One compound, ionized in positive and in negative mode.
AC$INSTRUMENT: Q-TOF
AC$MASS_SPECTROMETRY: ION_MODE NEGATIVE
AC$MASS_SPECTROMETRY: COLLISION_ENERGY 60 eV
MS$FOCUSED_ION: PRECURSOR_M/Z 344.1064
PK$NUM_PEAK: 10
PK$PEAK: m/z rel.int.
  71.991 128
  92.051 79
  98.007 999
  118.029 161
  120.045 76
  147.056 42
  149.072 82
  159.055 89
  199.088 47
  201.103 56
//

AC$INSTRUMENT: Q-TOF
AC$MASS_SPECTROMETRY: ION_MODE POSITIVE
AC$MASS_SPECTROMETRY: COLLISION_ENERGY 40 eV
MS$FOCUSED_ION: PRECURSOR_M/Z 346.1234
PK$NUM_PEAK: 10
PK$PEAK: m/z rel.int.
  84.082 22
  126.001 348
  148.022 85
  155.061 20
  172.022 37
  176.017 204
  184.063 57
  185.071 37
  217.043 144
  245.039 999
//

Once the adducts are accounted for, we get 345.1137 from 344.1064 as [M-H]-, 345.1161 from 346.1234 as [M+H]+.
Formula: C17H19N3O3S
Fragments: from the [M-H]- precursor, 159.055 C9H7N2O-, 149.072 C8H9N2O-, 118.029 C7H4NO-, 98.007 C4H4NS-, 92.051 C6H6N-
Smiles: Cc1nscc1C(=O)Nc1cccc(C(=O)N2CCCC(O)C2)c1
